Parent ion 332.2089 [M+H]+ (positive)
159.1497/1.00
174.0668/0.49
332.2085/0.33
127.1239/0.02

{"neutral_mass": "331.2008", "formula": "C17H25N5O2", "groups": "amide, methoxy, tertiary amine, piperazine, pyrazole", "smiles": "COCCN1CCN(C(=O)c2c[nH]cc2-c2cnn(C)c2)CC1C", "instrument": "Bruker timsTOF Pro 2", "collision_energy": "20 eV", "ccs": "177.0"}
